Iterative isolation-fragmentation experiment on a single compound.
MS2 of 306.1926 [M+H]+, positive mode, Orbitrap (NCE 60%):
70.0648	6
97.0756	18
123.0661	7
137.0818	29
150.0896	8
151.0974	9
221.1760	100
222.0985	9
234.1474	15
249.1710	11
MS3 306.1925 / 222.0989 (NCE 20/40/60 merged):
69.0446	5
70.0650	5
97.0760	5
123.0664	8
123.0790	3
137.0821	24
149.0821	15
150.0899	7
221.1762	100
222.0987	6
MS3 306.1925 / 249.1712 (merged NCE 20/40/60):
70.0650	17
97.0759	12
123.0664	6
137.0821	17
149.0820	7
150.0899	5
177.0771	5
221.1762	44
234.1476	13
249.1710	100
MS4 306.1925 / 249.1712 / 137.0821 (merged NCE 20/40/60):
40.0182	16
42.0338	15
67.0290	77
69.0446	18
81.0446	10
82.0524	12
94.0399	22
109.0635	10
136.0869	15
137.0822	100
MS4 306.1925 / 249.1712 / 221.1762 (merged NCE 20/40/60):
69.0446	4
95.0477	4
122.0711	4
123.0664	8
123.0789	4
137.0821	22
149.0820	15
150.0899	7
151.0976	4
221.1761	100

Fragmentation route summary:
C15H24N5O2+, minus C6H12 gives C9H12N5O2+
{"formula": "C15H23N5O2", "smiles": "n1(C)c(=O)n(C)c(=O)c2c1nc1n2CCCN1CCCCC"}
